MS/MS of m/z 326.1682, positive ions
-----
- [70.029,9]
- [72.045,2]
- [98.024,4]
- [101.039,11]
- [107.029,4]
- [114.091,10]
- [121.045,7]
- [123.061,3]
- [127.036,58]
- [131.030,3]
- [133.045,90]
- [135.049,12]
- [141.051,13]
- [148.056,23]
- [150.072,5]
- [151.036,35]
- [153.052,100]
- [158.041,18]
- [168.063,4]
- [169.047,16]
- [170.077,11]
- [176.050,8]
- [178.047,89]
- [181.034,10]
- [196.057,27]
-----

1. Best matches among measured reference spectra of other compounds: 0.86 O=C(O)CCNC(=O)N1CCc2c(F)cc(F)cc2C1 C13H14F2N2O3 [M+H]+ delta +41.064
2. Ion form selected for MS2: [M+H]+
3. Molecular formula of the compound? C16H21F2N3O2
4. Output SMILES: c1(F)ccc(F)c2c1CCN(C(=O)NCCC(=O)NCCC)C2
5. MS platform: Bruker timsTOF Pro 2
6. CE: 60 eV
7. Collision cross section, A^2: 180.7
